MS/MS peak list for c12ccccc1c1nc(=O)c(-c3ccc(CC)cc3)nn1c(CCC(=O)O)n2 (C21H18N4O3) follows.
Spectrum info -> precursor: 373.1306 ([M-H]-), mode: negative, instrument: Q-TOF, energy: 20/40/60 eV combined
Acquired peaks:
peak 145.065 2 | peak 155.062 3 | peak 198.067 63 | peak 276.113 4 | peak 300.114 9 | peak 301.122 9 | peak 329.141 100 | peak 373.130 10
CCS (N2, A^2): 194.5
